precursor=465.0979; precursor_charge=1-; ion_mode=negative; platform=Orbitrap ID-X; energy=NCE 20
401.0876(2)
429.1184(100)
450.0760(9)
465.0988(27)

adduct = [M+Cl]-
neutral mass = 430.1271
candidate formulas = C15H26Cl2F2N6S (0.0 ppm), C14H20F2N10S2 (+0.7 ppm), C26H17F3N2O (-1.9 ppm), C11H24ClF4N6O3P (+3.0 ppm), C20H22ClF3N2O3 (+3.2 ppm); 121 CHNOPSFCl formulas within 5 ppm
formula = C20H22ClF3N2O3
precursor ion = C20H22Cl2F3N2O3-
smiles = CCOc1cccc(OCCN(C)C)c1C(=O)Nc1ccc(Cl)c(C(F)(F)F)c1
